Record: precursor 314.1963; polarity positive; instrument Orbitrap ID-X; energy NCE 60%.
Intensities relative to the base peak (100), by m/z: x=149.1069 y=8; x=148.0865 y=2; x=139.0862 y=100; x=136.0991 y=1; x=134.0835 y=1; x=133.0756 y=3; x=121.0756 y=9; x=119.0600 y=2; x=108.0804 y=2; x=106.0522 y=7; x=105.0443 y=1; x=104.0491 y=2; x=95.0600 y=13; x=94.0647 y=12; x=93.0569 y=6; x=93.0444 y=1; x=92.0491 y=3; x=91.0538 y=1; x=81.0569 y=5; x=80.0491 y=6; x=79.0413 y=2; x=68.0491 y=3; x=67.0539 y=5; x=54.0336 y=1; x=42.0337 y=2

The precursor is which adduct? [M+H]+
Neutral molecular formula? C17H23N5O
Suggested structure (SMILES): CN(C)c1ccnc(C(=O)N2CCCCC2c2ccnn2C)c1
